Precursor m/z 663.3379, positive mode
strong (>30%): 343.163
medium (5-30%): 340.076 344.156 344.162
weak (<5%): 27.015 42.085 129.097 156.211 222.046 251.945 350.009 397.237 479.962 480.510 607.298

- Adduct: [2M+Na]+
- Predicted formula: C17H24N2O4
- Can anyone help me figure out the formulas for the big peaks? 343.163 C17H24N2NaO4+
- Which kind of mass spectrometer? Bruker timsTOF Pro 2
- Collision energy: 20 eV
- Collision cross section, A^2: 241.1
